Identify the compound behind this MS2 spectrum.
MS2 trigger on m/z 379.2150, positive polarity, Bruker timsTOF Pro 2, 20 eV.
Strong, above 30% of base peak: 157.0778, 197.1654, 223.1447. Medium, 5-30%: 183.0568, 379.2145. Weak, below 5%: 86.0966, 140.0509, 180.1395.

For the [M+H]+ case the neutral comes to 379.2150 - 1.0073 = 378.2077 Da.
For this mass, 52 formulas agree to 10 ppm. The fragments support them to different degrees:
C20H31N2O3P +1.3 ppm, 100%
C19H27FN4O3 +2.7 ppm, 100%
C15H26N10S +3.9 ppm, 100%
C22H26N4O2 +5.7 ppm, 100%
While C19H27FN4O3 and C15H26N10S explain an equal share of the peaks, the assignment goes to C19H27FN4O3 (+2.7 ppm, RDBE 8).
Explaining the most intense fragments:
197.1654 C11H21N2O+, loss of C8H7FN2O2
183.0568 C8H8FN2O2+, loss of C11H20N2O
157.0778 C7H10FN2O+, loss of C12H18N2O2
The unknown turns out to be 1-[(3-fluoro-4-methoxypyridin-2-yl)methyl]-3-[(1S,3R)-3-(piperidine-1-carbonyl)cyclopentyl]urea; its formula is C19H27FN4O3 and its SMILES is c1(OC)ccnc(CNC(=O)NC2CCC(C(=O)N3CCCCC3)C2)c1F.
